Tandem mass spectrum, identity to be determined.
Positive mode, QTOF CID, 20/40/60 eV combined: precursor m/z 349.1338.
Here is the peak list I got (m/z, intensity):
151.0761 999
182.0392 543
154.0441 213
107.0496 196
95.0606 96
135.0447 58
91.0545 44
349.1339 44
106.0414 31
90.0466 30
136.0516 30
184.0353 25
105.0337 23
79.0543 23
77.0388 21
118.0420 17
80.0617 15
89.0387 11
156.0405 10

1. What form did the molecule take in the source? [M+H]+
2. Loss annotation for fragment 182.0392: C9H13NO2
3. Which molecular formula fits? C16H20N4O3S
4. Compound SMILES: COc1ccc(CNC(=O)CSc2nc(C)cc(N)n2)cc1OC
5. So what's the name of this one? 2-[(4-amino-6-methylpyrimidin-2-yl)sulfanyl]-N-[(3,4-dimethoxyphenyl)methyl]acetamide
